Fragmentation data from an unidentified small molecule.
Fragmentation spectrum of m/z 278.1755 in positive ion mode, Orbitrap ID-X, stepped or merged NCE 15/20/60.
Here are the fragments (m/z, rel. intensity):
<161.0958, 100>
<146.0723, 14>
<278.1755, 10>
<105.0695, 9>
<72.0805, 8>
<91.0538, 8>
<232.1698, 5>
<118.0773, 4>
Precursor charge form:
[M+H]+
Elemental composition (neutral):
C16H23NO3
Which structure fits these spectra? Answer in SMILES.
CC(C)C(NC(=O)c1ccc(C(C)(C)C)cc1)C(=O)O
